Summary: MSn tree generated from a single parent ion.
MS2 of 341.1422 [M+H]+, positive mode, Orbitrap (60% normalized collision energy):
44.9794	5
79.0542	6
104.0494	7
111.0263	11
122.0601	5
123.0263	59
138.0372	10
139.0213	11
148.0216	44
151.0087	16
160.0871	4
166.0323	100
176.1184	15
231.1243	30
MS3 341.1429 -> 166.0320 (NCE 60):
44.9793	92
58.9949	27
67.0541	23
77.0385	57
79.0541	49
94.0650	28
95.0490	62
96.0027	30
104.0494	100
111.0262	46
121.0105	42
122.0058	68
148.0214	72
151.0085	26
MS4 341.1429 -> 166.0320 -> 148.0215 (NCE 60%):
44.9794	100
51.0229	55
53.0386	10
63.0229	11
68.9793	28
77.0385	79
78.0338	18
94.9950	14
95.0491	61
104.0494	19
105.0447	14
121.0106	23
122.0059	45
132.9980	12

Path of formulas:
C18H21N4OS+ -(C10H13N3)-> C8H8NOS+ -(H2O)-> C8H6NS+
Provide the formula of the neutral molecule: C18H20N4OS
Canonical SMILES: CC(C)(C)c1cn2nc(C(=O)N3CCc4sccc4C3)ccc2n1
